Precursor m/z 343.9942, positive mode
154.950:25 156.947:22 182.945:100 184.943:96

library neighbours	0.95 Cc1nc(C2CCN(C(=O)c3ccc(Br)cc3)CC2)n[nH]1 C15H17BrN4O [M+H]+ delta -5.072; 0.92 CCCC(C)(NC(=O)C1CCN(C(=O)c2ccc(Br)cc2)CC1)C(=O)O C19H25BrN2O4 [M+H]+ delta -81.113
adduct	[M+H]+
formula	C13H14BrNO3S
fragments	182.945 C7H4BrO+; 154.950 C6H4Br+
smiles	COC(=O)C1(NC(=O)c2ccccc2Br)CCSC1
instrument	Bruker timsTOF Pro 2
collision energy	40 eV
ccs	160.7
